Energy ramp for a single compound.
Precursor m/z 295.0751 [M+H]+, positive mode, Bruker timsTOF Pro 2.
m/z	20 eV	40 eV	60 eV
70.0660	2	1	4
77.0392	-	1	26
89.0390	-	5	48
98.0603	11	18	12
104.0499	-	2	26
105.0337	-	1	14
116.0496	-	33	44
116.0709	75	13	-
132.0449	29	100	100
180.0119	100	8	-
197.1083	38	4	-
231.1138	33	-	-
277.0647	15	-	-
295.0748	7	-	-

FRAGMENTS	277.0647 C13H13N2O3S+, 180.0119 C8H6NO2S+, 116.0709 C5H10NO2+, 116.0496 C8H6N+, 98.0603 C5H8NO+, 77.0392 C6H5+
FORMULA	C13H14N2O4S
SMILES	O=C(O)C1CCN(S(=O)(=O)c2c[nH]c3ccccc23)C1
